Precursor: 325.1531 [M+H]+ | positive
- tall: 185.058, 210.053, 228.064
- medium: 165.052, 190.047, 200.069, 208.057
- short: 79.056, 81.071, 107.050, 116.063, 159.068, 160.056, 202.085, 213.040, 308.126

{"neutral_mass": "324.1449", "formula": "C17H19F3N2O", "fragments": "228.064 C11H9F3NO+, 210.053 C11H7F3N+, 208.057 C11H8F2NO+, 200.069 C10H9F3N+, 185.058 C10H8F3+", "smiles": "NC1CC(C(=O)N2CCc3ccc(C(F)(F)F)cc3C2)C2CC12", "instrument": "Bruker timsTOF Pro 2", "collision_energy": "40 eV", "ccs": "179.0"}
